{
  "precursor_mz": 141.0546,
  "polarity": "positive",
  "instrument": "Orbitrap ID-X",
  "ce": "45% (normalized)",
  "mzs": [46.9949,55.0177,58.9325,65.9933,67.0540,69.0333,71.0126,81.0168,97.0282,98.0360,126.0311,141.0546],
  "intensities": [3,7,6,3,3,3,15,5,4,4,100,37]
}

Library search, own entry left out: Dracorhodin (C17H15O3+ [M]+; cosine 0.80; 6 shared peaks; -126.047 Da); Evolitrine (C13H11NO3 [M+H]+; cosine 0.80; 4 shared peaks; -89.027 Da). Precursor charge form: [M+H]+. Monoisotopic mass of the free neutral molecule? 140.0473. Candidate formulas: C7H8O3 (-0.1 ppm), C5H10F2S (+1.4 ppm). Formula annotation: C7H8O3. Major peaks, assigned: 126.0311 C6H6O3+; 98.0360 C5H6O2+; 97.0282 C5H5O2+.
